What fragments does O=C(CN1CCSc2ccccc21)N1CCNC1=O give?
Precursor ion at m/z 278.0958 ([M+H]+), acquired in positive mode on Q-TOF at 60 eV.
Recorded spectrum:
large, over 30% at m/z 109.0108 [C6H5S+] 136.0220 [C7H6NS+].
medium, 5 to 30% at m/z 77.0387 [C6H5+] 127.0506 [C5H7N2O2+] 130.0652 [C9H8N+] 138.0188 149.0298 [C8H7NS+].
small, up to 5% at m/z 70.0287 [C3H4NO+] 99.0558 [C4H7N2O+] 104.0495 [C7H6N+] 117.0570 [C8H7N+] 118.0651 [C8H8N+] 150.0372 [C8H8NS+] 151.0450 [C8H9NS+] 164.0527 [C9H10NS+].
Ion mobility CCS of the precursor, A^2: 158.7
